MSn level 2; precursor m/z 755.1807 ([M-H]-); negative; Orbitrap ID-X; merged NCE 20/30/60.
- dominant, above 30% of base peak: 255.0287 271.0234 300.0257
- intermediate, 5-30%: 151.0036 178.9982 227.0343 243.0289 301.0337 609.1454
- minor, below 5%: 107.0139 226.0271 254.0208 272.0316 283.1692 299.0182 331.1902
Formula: C36H36O18
Name: Variabiloside E
Smiles: CC1OC(OCC2OC(Oc3c(-c4ccc(O)c(O)c4)oc4cc(O)cc(O)c4c3=O)C(O)C(O)C2OC(=O)C=Cc2ccc(O)cc2)C(O)C(O)C1O
